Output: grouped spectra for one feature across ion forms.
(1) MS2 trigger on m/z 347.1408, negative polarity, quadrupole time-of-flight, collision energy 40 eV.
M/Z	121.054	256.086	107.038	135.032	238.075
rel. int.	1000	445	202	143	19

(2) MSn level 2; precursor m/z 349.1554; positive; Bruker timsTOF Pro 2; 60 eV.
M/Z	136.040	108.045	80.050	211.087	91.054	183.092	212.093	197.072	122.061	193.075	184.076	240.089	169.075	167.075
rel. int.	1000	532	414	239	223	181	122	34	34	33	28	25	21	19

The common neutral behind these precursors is 348.1481 from 347.1408 as [M-H]-, 348.1481 from 349.1554 as [M+H]+.
formula: C21H20N2O3
fragments: from the [M+H]+ precursor, 211.087 C13H11N2O+, 136.040 C7H6NO2+, 108.045 C6H6NO+, 91.054 C7H7+, 80.050 C5H6N+
smiles: C(=O)(Nc1ccc(OCc2ccccc2)cc1C)c1ccc(C)[nH]c1=O
name: N-[4-(benzyloxy)-2-methylphenyl]-6-methyl-2-oxo-1,2-dihydropyridine-3-carboxamide
